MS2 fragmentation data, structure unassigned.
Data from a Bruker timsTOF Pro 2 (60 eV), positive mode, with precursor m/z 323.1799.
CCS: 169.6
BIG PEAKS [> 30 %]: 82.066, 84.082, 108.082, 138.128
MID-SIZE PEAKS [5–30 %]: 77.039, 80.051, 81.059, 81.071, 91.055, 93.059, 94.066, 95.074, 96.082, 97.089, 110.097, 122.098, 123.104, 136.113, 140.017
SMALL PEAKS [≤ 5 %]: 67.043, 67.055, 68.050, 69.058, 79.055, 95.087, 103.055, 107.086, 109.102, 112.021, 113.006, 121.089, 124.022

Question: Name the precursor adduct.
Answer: [M+H]+
Question: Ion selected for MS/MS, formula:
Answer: C17H27N2O2S+
Question: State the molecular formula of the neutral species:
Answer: C17H26N2O2S
Question: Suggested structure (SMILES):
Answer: C=C(C)CN1CCC(Nc2ccccc2S(=O)(=O)CC)CC1
Question: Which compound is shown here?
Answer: N-[2-(ethanesulfonyl)phenyl]-1-(2-methylprop-2-en-1-yl)piperidin-4-amine
